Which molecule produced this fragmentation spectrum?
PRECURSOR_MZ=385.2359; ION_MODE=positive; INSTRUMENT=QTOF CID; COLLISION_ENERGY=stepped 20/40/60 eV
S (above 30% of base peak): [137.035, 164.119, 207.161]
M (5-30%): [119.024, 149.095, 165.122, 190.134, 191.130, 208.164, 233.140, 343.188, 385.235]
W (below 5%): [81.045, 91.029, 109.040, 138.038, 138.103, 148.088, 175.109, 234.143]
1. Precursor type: [M+H]+
2. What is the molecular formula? C20H28N6O2
3. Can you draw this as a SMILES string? n1c(C(C)C)ccnc1N1CCN(C(=O)Nc2cccnc2OC(C)C)CC1
